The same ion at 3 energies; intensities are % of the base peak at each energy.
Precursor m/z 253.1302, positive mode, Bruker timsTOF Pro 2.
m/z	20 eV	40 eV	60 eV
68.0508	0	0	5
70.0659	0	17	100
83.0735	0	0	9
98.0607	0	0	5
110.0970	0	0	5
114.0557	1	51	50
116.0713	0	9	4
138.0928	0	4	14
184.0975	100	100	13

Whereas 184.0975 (C9H14NO3+) is the most intense fragment under gentle conditions, 70.0659 (C4H8N+) prevails under harsh ones.
{"adduct": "[M+H]+", "fragments": "184.0975 C9H14NO3+; 138.0928 C8H12NO+; 114.0557 C5H8NO2+; 70.0659 C4H8N+", "formula": "C11H16N4O3", "smiles": "O=C(O)C1CCCN1C(=O)CCCn1cncn1", "name": "1-[4-(1H-1,2,4-triazol-1-yl)butanoyl]pyrrolidine-2-carboxylic acid"}
